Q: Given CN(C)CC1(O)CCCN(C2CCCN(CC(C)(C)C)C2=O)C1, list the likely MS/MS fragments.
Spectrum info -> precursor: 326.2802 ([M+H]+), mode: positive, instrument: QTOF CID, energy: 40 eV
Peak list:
{94.0654 <6>[C6H8N+] 96.0805 <2>[C6H10N+] 98.0969 <7>[C6H12N+] 138.1279 <2>[C9H16N+] 140.1439 <29>[C9H18N+] 142.1597 <4>[C9H20N+] 148.1135 <4>[C10H14N+] 164.1079 <3>[C10H14NO+] 211.1805 <3>[C12H23N2O+] 263.2126 <100>[C16H27N2O+] 281.2212 <8>[C16H29N2O2+] 326.2777 <9>}
